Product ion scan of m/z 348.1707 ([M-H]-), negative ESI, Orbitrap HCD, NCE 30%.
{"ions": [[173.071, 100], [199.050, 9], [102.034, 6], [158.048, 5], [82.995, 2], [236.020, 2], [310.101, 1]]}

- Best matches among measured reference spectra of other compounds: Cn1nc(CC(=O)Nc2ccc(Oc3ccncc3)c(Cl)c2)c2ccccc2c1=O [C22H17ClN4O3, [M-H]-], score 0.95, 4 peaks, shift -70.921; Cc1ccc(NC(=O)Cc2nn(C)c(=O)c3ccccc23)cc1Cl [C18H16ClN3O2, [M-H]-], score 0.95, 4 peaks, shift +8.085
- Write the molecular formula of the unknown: C21H23N3O2
- 2D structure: CCCCc1ccc(NC(=O)Cc2nn(C)c(=O)c3ccccc23)cc1
